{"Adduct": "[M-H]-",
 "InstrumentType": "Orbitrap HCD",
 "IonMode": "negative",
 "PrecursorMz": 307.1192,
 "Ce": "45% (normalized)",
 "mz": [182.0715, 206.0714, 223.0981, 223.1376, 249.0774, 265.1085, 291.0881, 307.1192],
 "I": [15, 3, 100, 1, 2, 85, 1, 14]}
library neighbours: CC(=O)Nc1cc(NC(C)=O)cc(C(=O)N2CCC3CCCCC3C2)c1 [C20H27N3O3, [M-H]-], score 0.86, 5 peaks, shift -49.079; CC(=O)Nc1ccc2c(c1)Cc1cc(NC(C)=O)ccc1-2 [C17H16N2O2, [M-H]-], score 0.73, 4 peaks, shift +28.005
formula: C17H16N4O2
fragments: 265.1085 C15H13N4O-; 223.0981 C13H11N4-; 206.0714 C13H8N3-
neutral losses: C2H2O (ketene) to 265.1085
smiles: [nH]1c(-c2cc(NC(C)=O)cc(NC(C)=O)c2)nc2ccccc12
